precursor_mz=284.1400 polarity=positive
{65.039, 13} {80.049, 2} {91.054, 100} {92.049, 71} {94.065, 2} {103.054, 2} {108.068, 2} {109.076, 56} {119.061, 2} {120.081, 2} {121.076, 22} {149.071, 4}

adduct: [M+H]+
formula: C16H17N3O2
diagnostic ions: 91.054 = benzyl/tropylium
rdbe: 10
smiles: Cc1ccnc(NC(=O)CNC(=O)Cc2ccccc2)c1
instrument: Bruker timsTOF Pro 2
collision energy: 60 eV
ccs: 169.2
